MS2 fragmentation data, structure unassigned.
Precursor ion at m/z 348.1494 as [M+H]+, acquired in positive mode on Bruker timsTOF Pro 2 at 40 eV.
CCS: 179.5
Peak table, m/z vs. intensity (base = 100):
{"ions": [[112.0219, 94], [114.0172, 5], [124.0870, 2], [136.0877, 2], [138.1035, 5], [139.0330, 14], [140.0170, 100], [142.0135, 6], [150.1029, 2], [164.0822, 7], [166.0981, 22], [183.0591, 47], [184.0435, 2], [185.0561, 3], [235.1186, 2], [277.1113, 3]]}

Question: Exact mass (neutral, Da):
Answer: 347.1416
Question: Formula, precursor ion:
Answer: C16H22N5O2S+
Question: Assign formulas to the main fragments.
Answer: 183.0591 C8H11N2OS+; 140.0170 C6H6NOS+; 112.0219 C5H6NS+
Question: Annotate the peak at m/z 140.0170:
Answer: C6H6NOS+
Question: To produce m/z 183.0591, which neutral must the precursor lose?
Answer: C8H11N3O
Question: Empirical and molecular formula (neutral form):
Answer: C16H21N5O2S
Question: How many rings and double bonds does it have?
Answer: 9
Question: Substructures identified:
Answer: amide, aniline nitrogen, morpholine, thiazole, pyrimidine
Question: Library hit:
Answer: 4-[4-(2-ethyl-1,3-thiazole-5-carbonyl)morpholin-2-yl]-N,N-dimethylpyrimidin-2-amine
Question: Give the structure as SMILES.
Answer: CCc1ncc(C(=O)N2CCOC(c3ccnc(N(C)C)n3)C2)s1
